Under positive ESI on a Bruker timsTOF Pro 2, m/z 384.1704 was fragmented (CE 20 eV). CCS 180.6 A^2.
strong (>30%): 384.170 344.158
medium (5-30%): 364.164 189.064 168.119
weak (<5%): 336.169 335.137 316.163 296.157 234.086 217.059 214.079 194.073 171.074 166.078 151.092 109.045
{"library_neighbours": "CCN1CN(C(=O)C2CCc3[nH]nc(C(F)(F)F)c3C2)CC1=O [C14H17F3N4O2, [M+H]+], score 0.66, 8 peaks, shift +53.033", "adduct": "[M+H]+", "formula": "C19H21F4N3O", "fragments": "364.164 C19H21F3N3O+; 344.158 C19H20F2N3O+; 234.086 C9H11F3N3O+; 214.079 C9H10F2N3O+", "diagnostic_ions": "109.045 = fluorobenzyl", "smiles": "CC(C)(CNC(=O)C1CCc2[nH]nc(C(F)(F)F)c2C1)c1cccc(F)c1"}
